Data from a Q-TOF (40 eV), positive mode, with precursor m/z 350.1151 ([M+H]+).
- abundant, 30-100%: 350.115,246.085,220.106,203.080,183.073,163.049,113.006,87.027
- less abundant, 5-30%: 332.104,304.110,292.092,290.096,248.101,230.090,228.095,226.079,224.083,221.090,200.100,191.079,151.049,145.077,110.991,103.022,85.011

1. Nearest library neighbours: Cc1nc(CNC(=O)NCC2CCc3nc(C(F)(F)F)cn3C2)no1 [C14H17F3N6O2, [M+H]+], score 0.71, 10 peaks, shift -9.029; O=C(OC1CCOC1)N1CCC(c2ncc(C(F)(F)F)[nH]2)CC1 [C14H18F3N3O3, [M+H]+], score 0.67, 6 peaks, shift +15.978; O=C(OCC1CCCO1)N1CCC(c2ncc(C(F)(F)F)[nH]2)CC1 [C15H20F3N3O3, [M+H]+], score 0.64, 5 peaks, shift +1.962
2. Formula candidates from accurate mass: C10H22Cl2FN5O3 (-1.6 ppm), C14H18F3N3O2S (+1.8 ppm), C11H22F3N3O2S2 (-7.8 ppm); 90 CHNOPSFCl formulas within 10 ppm
3. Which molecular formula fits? C14H18F3N3O2S
4. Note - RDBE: 6
5. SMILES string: C1C(CNC(=O)C2(O)CCSC2)CCc2nc(C(F)(F)F)cn21
